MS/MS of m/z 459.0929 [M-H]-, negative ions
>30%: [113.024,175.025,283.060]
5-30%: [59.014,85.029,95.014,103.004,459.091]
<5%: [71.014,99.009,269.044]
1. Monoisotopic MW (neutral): 460.1006
2. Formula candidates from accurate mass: C22H20O11 (-0.8 ppm), C21H15F3N4O5 (+1.6 ppm), C14H26FN4O6PS2 (-3.0 ppm); 197 CHNOPSFCl formulas within 5 ppm
3. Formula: C22H20O11
4. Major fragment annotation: 283.060 C16H11O5-; 175.025 C6H7O6-; 113.024 C5H5O3-; 95.014 C5H3O2-; 85.029 C4H5O2-
5. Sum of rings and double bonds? 13
6. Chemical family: Flavonoids / Flavonoid glycosides
7. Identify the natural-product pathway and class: Shikimates and Phenylpropanoids > Flavonoids
8. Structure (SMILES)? COc1c(OC2OC(C(=O)O)C(O)C(O)C2O)cc(O)c2c(=O)cc(-c3ccccc3)oc12
9. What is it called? Wogonoside
10. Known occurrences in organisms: Scutellaria baicalensis, Scutellaria comosa, Scutellaria scandens and 11 more
11. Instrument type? Orbitrap ID-X
12. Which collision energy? 15% (normalized)
